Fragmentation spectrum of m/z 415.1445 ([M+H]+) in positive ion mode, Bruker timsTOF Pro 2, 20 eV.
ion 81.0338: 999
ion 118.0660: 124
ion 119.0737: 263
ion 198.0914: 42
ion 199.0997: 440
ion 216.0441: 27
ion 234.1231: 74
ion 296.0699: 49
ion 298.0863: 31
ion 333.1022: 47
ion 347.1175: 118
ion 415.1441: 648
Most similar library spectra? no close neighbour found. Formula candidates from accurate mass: C20H22N4O4S (+2.5 ppm), C19H25Cl2FN4O (-4.2 ppm), C15H23ClN8O2S (+4.6 ppm), C14H25Cl2FN6O3 (+5.6 ppm), C14H24F6N2O3S (-9.6 ppm); 188 CHNOPSFCl formulas within 10 ppm. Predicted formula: C20H22N4O4S. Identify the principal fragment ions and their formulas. 347.1175 C16H19N4O3S+, 333.1022 C15H17N4O3S+, 296.0699 C12H14N3O4S+, 234.1231 C12H16N3O2+, 119.0737 C8H9N+, 118.0660 C8H8N+, 81.0338 C5H5O+. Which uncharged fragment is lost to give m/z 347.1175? C4H4O. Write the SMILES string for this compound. Cc1nn(CC(=O)NCc2ccco2)c(C)c1S(=O)(=O)N1CCc2ccccc21.
